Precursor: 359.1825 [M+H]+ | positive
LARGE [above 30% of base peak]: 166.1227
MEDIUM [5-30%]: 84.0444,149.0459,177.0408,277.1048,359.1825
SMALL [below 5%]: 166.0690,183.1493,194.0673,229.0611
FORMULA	C17H22N6O3
SMILES	C1CCCC(N2CC(NC(=O)Cn3ncn4nccc4c3=O)CC2=O)C1
INSTRUMENT	Orbitrap ID-X
COLLISION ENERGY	NCE 20%
